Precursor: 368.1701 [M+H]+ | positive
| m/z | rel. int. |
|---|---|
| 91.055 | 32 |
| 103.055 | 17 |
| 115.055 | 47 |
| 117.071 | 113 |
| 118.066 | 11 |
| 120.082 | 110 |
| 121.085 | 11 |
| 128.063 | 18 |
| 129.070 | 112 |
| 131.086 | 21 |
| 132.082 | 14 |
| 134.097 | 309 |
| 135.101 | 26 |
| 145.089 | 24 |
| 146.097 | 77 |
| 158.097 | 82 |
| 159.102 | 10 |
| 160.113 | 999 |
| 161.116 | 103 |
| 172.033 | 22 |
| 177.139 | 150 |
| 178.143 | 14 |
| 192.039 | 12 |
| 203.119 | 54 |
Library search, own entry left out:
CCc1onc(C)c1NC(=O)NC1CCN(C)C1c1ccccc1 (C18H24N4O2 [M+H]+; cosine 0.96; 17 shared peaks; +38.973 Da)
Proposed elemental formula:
C17H20F3N5O
Molecular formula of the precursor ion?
C17H21F3N5O+
Annotate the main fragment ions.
177.139 C11H17N2+, 146.097 C10H12N+, 129.070 C10H9+
Which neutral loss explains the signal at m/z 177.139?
C6H4F3N3O
Elucidated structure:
C(=O)(Nc1cn(C)nc1C(F)(F)F)NC1CCN(C)C1c1ccccc1
Any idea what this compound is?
3-(1-methyl-2-phenylpyrrolidin-3-yl)-1-[1-methyl-3-(trifluoromethyl)-1H-pyrazol-4-yl]urea
Instrument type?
Bruker timsTOF Pro 2
Collision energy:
40 eV
Collision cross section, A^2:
183.3
